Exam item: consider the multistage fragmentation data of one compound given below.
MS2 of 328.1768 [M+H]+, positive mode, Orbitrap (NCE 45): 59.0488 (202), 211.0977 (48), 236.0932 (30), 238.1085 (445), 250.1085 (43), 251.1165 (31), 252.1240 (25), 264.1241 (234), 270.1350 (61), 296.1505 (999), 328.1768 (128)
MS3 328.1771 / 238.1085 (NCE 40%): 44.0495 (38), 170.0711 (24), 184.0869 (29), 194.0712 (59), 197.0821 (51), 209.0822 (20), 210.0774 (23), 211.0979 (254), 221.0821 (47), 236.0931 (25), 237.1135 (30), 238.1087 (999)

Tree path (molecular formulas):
C17H22N5O2+, minus C4H10O2 gives C13H12N5+
FORMULA	C17H21N5O2
SMILES	COCCN(CCOC)c1ncnc2c1cnn2-c1ccccc1
